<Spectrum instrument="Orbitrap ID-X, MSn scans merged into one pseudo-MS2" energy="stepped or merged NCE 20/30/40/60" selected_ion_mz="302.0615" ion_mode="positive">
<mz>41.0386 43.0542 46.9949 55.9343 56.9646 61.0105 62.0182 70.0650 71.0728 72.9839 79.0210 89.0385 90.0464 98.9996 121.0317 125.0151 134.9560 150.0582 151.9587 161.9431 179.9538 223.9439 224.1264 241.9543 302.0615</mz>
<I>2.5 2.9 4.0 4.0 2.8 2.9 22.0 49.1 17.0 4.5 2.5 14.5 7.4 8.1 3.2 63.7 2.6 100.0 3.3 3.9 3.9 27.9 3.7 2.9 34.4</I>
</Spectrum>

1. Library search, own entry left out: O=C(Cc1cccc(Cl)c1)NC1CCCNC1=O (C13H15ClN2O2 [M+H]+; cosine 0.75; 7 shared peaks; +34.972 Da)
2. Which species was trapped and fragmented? [M+H]+
3. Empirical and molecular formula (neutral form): C13H16ClNO3S
4. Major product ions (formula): 150.0582 C5H12NO2S+, 125.0151 C7H6Cl+, 70.0650 C4H8N+
5. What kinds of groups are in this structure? amide; sulfone; benzene ring; pyrrolidine; aryl chloride
6. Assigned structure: CS(=O)(=O)C1CCN(C(=O)Cc2ccccc2Cl)C1
